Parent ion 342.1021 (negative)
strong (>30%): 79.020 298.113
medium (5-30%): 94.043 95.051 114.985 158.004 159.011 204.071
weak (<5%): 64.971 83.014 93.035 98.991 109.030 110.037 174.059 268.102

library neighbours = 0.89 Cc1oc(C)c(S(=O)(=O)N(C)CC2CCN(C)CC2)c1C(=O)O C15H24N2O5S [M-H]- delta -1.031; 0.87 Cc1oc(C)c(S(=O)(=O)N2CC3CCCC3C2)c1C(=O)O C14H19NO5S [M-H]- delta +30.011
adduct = [M-H]-
neutral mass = 343.1090
candidate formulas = C15H21NO6S (+1.2 ppm), C9H20ClFN7O2P (+1.5 ppm), C15H19ClFN3O3 (-1.5 ppm), C10H19F2N5O4S (-9.3 ppm); 68 CHNOPSFCl formulas within 10 ppm
formula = C15H21NO6S
fragments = 298.113 C14H20NO4S-; 204.071 C8H14NO3S-; 158.004 C6H6O3S-; 94.043 C6H6O-; 79.020 C5H3O-
smiles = Cc1oc(C)c(S(=O)(=O)N2CCCC3(CCOC3)C2)c1C(=O)O
instrument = Bruker timsTOF Pro 2
collision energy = 40 eV
ccs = 177.3
